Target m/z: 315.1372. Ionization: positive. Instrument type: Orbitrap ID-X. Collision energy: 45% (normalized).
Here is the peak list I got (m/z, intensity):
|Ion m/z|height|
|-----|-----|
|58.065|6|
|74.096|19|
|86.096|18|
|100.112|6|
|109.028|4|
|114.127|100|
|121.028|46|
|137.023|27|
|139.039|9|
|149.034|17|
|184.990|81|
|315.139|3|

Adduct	[M+H]+
Formula	C14H22N2O4S
Smiles	CCN(CC)C(C)CNS(=O)(=O)c1ccc2c(c1)OCO2
Name	N-[2-(diethylamino)propyl]-1,3-benzodioxole-5-sulfonamide
